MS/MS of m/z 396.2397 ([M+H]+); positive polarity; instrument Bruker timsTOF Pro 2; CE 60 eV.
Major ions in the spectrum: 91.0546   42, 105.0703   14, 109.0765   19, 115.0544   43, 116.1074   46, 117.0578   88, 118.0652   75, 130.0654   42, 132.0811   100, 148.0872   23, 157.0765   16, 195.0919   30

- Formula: C22H29N5O2
- Inferred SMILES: Cc1c(-c2cc(CNc3ccccc3CN3CCC(CO)CC3)on2)cnn1C
